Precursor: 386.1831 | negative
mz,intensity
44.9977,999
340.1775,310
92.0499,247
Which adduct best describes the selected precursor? [M+HCOO]-. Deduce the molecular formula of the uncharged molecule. C18H23N5O2. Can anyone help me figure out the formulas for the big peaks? 340.1775 C18H22N5O2-, 92.0499 C6H6N-. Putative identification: N-[1-(3-PROPOXYPYRAZIN-2-YL)PYRROLIDIN-3-YL]-2-(PYRIDIN-3-YL)ACETAMIDE. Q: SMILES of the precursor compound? CCCOc1nccnc1N1CCC(NC(=O)Cc2cccnc2)C1. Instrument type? Orbitrap ID-X. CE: merged NCE 15/20/60.
